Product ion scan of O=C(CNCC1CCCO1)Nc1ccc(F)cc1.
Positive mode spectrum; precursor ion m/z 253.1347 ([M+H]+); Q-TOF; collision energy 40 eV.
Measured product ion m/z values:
67.0544 10 C5H7+
68.0494 7 C4H6N+
70.0653 100 C4H8N+
81.0575 4 C5H7N+
83.0489 16 C5H7O+
84.0807 9 C5H10N+
85.0649 24 C5H9O+
86.0597 4 C4H8NO+
96.0809 18 C6H10N+
112.0554 8 C6H7FN+
114.0915 47 C6H12NO+
124.0562 16 C7H7FN+
